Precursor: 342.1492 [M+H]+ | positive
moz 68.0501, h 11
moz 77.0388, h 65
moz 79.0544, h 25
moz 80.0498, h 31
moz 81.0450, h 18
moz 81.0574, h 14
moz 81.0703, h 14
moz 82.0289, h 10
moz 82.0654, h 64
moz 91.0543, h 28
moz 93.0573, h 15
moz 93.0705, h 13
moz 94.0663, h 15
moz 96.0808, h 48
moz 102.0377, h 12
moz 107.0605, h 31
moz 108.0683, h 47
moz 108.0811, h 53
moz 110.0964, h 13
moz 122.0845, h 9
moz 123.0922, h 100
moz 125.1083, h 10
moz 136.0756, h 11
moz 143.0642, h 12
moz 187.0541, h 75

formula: C15H23N3O4S
fragments: 123.0922 C7H11N2+; 82.0654 C5H8N+; 77.0388 C6H5+
smiles: CC(C)c1nc(S(=O)(=O)N2CCC3(CC2)CC3C(=O)O)cn1C
instrument: Bruker timsTOF Pro 2
collision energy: 60 eV
